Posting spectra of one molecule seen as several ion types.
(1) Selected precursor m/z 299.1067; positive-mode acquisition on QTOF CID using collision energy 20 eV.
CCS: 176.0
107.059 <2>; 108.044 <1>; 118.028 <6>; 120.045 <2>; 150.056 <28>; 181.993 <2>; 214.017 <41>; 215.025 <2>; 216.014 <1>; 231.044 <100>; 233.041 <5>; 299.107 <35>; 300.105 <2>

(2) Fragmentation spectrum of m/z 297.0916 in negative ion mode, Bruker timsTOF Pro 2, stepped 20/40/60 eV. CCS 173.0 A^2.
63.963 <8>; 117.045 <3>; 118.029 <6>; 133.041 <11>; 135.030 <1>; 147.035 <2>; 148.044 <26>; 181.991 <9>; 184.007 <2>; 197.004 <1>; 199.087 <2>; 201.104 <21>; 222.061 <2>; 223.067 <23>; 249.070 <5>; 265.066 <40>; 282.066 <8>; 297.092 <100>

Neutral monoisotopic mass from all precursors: 298.0994 from 299.1067 as [M+H]+; 298.0989 from 297.0916 as [M-H]-.
Q: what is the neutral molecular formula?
C13H18N2O4S
Major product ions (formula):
from the [M-H]- precursor, 265.066 C12H13N2O3S-; 223.067 C11H13NO2S-; 181.991 C7H4NO3S-; 148.044 C5H10NO2S-; 63.963 O2S-
Inferred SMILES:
CONC(=O)c1cccc(S(=O)(=O)NC2CCCC2)c1
